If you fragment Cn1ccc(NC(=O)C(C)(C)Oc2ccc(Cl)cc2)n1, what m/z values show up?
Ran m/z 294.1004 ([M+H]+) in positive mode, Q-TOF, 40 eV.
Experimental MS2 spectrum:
96.0557, 6
97.0637, 49
98.0713, 20
108.0559, 13
110.0712, 6
138.1032, 100
148.0875, 34
166.0975, 3
167.1058, 4
Ion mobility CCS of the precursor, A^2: 172.1
